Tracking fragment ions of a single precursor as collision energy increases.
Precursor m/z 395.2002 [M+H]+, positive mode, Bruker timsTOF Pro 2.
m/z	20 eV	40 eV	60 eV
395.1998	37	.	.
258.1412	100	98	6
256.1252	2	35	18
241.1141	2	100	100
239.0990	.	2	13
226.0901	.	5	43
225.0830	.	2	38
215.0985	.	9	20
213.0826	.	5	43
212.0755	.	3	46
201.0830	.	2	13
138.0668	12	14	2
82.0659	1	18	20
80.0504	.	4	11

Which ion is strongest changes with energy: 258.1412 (C15H17FN3+) at the low end, 241.1141 (C15H14FN2+) at the high end.
- Can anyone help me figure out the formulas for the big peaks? 258.1412 C15H17FN3+, 256.1252 C15H15FN3+, 241.1141 C15H14FN2+, 239.0990 C15H12FN2+, 226.0901 C14H11FN2+, 225.0830 C14H10FN2+, 215.0985 C13H12FN2+, 213.0826 C13H10FN2+
- What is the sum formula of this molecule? C21H23FN6O
- Can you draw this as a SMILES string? O=C(CCCc1c[nH]nn1)N1CCC(c2nccc(-c3ccc(F)cc3)n2)CC1
